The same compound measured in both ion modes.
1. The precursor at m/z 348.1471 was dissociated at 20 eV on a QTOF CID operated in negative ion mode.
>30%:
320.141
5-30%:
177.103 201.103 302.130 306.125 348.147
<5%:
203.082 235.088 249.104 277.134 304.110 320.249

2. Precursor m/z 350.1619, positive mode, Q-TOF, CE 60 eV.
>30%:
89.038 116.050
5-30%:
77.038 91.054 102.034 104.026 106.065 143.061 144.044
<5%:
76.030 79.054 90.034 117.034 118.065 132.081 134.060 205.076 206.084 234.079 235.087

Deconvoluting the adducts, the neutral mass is 349.1544 from 348.1471 as [M-H]-; 349.1546 from 350.1619 as [M+H]+.
1. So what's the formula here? C19H19N5O2
2. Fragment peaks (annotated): from the [M+H]+ precursor, 144.044 C9H6NO+; 143.061 C9H7N2+; 116.050 C8H6N+; 102.034 C7H4N+; 89.038 C7H5+
3. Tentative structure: CCNC(=O)c1ccc(NC(=O)c2ccccc2-n2ccnn2)c(C)c1
